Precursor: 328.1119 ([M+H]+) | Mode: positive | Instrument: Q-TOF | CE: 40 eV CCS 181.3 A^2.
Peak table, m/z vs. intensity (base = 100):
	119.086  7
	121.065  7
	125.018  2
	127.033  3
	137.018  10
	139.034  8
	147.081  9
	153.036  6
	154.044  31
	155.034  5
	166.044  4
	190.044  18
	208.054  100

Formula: C17H17N3O2S
Smiles: Cc1ccc2c(c1)CCC(c1nc(-c3c(C)nsc3C)no1)O2
